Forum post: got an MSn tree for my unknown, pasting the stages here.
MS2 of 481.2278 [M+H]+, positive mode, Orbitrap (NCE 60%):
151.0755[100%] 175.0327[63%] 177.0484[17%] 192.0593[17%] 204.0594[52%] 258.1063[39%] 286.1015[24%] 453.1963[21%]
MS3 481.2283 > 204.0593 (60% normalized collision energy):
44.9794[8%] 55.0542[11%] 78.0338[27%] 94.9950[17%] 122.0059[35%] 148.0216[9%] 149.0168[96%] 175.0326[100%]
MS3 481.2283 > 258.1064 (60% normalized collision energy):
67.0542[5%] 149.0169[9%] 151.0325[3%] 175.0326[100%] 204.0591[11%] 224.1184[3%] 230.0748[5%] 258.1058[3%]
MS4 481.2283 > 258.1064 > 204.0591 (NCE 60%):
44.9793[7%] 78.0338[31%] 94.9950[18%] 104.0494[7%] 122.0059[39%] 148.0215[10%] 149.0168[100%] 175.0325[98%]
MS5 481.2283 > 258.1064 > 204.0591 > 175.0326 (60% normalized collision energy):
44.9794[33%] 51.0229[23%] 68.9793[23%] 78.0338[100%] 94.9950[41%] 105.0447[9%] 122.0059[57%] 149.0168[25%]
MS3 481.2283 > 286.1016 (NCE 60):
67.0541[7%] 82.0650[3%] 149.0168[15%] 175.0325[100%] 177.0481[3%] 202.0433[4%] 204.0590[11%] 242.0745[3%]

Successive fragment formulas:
C26H33N4O3S+ -(C16H23NO3)-> C10H10N3S+
C26H33N4O3S+ -(C12H17NO3)-> C14H16N3S+ -(C4H6)-> C10H10N3S+ -(CH3N)-> C9H7N2S+
C26H33N4O3S+ -(C11H17NO2)-> C15H16N3OS+
{"formula": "C26H32N4O3S", "smiles": "COc1cc(CNC(=O)C2CCN(c3nc(C4CCC4)nc4csc(C)c34)CC2)cc(OC)c1", "name": "1-{2-CYCLOBUTYL-5-METHYLTHIENO[3,4-D]PYRIMIDIN-4-YL}-N-[(3,5-DIMETHOXYPHENYL)METHYL]PIPERIDINE-4-CARBOXAMIDE"}
